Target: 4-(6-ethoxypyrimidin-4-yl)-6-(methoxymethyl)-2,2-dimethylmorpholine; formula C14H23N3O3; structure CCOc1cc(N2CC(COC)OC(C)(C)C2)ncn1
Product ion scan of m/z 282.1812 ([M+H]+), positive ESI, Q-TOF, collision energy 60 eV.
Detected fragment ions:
68.0141|10,79.0300|19 (C4H3N2+),94.0659|9 (C6H8N+),96.0321|8 (C4H4N2O+),97.0405|5 (C4H5N2O+)
122.0604|10 (C7H8NO+),123.0561|4 (C6H7N2O+),124.0513|100 (C5H6N3O+),150.0671|7 (C7H8N3O+),162.0667|6 (C8H8N3O+)
208.1080|5 (C10H14N3O2+)
CCS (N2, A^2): 169.0
